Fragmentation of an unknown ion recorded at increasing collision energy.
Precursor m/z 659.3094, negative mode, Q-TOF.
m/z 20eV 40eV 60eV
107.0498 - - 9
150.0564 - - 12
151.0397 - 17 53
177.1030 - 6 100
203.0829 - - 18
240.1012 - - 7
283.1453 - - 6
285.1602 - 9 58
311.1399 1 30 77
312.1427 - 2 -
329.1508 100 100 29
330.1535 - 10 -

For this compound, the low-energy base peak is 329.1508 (C18H21N2O4-) and the high-energy base peak is 177.1030 (C10H13N2O-).
In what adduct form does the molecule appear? [2M-H]-. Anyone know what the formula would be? C18H22N2O4. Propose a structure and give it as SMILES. CCNC(=O)c1ccc(C)c(NC(=O)C2CC=CCC2C(=O)O)c1.
